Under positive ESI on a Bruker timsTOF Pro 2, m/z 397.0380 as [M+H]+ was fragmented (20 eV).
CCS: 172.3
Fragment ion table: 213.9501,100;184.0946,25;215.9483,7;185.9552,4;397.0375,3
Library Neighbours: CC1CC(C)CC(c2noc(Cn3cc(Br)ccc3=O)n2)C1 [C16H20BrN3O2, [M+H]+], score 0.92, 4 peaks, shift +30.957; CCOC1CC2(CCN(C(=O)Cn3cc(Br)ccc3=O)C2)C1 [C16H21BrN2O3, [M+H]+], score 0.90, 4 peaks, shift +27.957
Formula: C14H16BrF3N2O3
Rdbe: 6
Name: 5-bromo-1-{2-[4-hydroxy-4-(trifluoromethyl)azepan-1-yl]-2-oxoethyl}-1,2-dihydropyridin-2-one
Smiles: O=C(Cn1cc(Br)ccc1=O)N1CCCC(O)(C(F)(F)F)CC1
